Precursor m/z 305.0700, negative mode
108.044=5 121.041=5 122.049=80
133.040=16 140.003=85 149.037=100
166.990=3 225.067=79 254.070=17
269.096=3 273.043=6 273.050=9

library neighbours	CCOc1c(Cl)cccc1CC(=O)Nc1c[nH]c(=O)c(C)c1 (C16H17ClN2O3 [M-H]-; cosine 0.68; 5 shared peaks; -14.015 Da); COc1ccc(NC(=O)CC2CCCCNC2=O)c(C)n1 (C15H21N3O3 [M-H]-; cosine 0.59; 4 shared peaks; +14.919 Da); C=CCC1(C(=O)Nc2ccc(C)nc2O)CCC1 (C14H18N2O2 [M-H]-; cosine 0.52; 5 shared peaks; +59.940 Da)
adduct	[M-H]-
candidate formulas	C15H15ClN2O3 (+0.5 ppm), C12H16ClFN2O4 (-3.2 ppm), C13H11F5N2O (-6.1 ppm), C9H17ClF2N2O5 (-7.0 ppm); 68 CHNOPSFCl formulas within 10 ppm
formula	C15H15ClN2O3
fragments	149.037 C7H5N2O2-, 140.003 C7H5ClO-, 122.049 C6H6N2O-
smiles	COc1cccc(Cl)c1CC(=O)Nc1c[nH]c(=O)c(C)c1
name	2-(2-chloro-6-methoxyphenyl)-N-(5-methyl-6-oxo-1,6-dihydropyridin-3-yl)acetamide
instrument	Bruker timsTOF Pro 2
collision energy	40 eV
ccs	162.7
